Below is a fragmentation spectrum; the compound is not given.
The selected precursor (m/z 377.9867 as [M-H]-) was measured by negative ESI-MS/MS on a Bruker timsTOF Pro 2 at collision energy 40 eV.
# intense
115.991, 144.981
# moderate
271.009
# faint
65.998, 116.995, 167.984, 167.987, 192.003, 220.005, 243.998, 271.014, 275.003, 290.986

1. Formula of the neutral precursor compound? C13H9Cl2F2N3O4
2. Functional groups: amide, benzene ring, pyrimidine, aryl chloride
3. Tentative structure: O=C(Cn1cc(Cl)c(=O)[nH]c1=O)Nc1ccc(OC(F)F)c(Cl)c1
